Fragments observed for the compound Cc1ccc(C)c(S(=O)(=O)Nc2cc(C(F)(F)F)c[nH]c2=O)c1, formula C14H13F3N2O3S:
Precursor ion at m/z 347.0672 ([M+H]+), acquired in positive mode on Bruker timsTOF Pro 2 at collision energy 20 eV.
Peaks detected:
(79.054, 0.02)  (105.070, 1.00)  (133.077, 0.02)  (169.032, 0.38)  (171.028, 0.02)  (178.035, 0.21)  (281.090, 0.03)  (329.056, 0.03)  (347.067, 0.09)
Ion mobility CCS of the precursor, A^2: 171.1
